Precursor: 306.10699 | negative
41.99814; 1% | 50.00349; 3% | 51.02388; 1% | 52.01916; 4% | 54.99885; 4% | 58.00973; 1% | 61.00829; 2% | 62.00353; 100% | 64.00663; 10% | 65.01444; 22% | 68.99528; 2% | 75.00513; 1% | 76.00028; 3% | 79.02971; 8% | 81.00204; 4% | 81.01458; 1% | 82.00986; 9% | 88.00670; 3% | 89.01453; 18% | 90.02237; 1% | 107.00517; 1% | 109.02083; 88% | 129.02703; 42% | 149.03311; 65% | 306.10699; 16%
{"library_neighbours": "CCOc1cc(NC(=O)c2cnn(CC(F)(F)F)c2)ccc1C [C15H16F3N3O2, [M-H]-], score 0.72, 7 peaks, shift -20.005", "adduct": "[M-H]-", "formula": "C12H16F3N3O3", "smiles": "Cc1c(C(=O)NC2(CCO)CCOC2)n[nH]c1C(F)(F)F", "instrument": "Orbitrap ID-X, MSn scans merged into one pseudo-MS2", "collision_energy": "NCE 20/40/45/60 merged"}
